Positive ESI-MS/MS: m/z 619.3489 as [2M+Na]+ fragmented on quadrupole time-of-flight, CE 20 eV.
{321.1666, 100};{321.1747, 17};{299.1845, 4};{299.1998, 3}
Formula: C17H22N4O
